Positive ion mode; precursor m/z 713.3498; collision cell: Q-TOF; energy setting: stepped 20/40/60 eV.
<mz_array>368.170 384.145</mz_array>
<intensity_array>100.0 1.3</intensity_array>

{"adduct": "[2M+Na]+", "formula": "C17H23N5O3", "fragments": "368.170 C17H23N5NaO3+"}
